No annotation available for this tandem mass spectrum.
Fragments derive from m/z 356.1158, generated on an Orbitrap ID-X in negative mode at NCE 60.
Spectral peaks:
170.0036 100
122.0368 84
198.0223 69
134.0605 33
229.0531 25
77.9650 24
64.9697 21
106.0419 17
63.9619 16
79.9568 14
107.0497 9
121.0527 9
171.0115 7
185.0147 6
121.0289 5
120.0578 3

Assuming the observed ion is [M-H]-, M is 356.1158 + 1.0073 = 357.1231 Da.
Taking C16H23NO6S from the 38 candidates at 5 ppm (-4.3 ppm error, RDBE 6).
Taking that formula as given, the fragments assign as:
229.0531 C10H13O4S-, loss of C6H9NO2
198.0223 C8H8NO3S-, loss of C8H14O3
170.0036 C7H6O3S-, loss of C9H16NO3
106.0419 C7H6O-, loss of C9H16NO5S
77.9650 NO2S-, loss of C16H22O4
64.9697 HO2S-, loss of C16H21NO4
63.9619 O2S-, loss of C16H22NO4
Which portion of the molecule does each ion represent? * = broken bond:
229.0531 *S(=O)(=O)c1ccc(OCCOC)c(C)c1
170.0036 *Oc1ccc(S(*)(=O)=O)cc1C
106.0419 *Oc1ccc(*)cc1C
The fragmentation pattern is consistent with COCCOc1ccc(S(=O)(=O)N2CCCC(C(=O)O)C2)cc1C, formula C16H23NO6S.
